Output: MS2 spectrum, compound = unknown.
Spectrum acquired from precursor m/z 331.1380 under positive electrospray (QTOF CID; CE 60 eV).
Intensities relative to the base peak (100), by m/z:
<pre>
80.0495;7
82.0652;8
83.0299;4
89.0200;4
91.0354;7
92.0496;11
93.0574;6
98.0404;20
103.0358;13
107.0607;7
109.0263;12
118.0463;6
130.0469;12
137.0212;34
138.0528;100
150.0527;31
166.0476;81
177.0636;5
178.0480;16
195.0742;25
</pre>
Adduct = [M+H]+
Formula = C14H17F3N4O2
Smiles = NC(=O)C1CN(CC(=O)NCc2cccnc2)CC1C(F)(F)F
